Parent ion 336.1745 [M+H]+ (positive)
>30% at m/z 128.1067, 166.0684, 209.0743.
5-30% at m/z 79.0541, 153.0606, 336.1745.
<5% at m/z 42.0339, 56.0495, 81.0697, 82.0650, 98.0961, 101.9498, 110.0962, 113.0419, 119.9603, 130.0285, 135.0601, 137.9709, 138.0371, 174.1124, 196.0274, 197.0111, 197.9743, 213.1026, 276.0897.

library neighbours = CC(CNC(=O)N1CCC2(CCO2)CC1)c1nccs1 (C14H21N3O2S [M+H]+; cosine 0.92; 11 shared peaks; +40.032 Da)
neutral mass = 335.1667
formula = C17H25N3O2S
precursor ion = C17H26N3O2S+
fragments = 209.0743 C10H13N2OS+, 166.0684 C9H12NS+, 128.1067 C7H14NO+
groups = urea, piperidine, thiazole
smiles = O=C(NCCc1nc2c(s1)CCCC2)N1CCC2(CCO2)CC1
instrument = Orbitrap ID-X
collision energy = stepped or merged NCE 20/30/60
